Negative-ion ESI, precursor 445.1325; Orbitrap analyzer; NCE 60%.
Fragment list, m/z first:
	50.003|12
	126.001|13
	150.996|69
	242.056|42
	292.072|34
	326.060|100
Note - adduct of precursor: [M-H]-. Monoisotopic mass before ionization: 446.1413. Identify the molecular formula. C24H22N4O3S. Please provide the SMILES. c1ccccc1CN1CCc2nc(NC(=O)c3cccc(N4C(=O)CCC4=O)c3)sc2C1.
